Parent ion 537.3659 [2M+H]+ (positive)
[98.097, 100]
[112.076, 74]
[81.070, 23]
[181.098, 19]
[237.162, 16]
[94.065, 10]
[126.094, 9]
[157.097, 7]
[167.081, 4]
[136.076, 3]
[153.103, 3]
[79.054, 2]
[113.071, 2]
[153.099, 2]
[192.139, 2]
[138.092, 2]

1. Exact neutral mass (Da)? 268.1787
2. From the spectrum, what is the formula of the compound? C14H24N2O3
3. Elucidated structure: COC(C1CC1)C(C)NC(=O)C1CCCCC(=O)N1
4. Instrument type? Bruker timsTOF Pro 2
5. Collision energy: 60 eV
6. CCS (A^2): 244.0
